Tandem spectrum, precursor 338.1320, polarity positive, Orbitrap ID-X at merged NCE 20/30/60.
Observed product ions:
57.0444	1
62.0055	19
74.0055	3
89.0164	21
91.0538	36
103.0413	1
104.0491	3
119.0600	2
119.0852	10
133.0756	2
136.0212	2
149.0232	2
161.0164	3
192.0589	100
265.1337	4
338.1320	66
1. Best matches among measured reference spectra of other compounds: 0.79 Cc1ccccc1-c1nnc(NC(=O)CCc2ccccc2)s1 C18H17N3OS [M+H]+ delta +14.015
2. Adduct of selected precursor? [M+H]+
3. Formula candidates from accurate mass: C11H15N9O4 (+0.1 ppm), C19H19N3OS (-0.5 ppm), C14H19F4N3S (+3.4 ppm), C20H20NO2P (+4.6 ppm); 28 CHNOPSFCl formulas within 5 ppm
4. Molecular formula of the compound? C19H19N3OS
5. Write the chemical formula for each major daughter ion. 192.0589 C9H10N3S+; 119.0852 C9H11+; 91.0538 C7H7+
6. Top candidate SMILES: CCC(C(=O)N(C)c1nnc(-c2ccccc2)s1)c1ccccc1
